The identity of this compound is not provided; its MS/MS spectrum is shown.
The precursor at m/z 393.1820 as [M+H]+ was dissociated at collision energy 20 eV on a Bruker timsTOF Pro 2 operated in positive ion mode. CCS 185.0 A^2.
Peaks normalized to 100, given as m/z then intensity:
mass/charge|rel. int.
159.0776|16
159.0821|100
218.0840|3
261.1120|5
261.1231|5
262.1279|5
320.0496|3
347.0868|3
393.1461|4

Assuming [M+H]+, subtracting the adduct gives 393.1820 - 1.0073 = 392.1747 Da for the neutral.
Candidate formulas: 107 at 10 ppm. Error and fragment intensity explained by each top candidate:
C20H25FN2O5 -0.1 ppm, 92%
C18H27F3N2O2S +0.5 ppm, 95%
C16H24N8O2S +1.1 ppm, 95%
C23H24N2O4 +2.8 ppm, 95%
C21H26F2N2OS +3.4 ppm, 95%
Fragment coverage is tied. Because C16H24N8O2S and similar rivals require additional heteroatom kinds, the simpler C23H24N2O4 is chosen (+2.8 ppm; RDBE 13).
How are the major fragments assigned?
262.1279 C18H16NO+, loss of C5H9NO3
159.0821 C11H11O+, loss of C12H14N2O3
Note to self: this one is Cc1c(C(C)NC(=O)COc2cccc(NC(=O)C3CC3)c2)oc2ccccc12, C23H24N2O4.
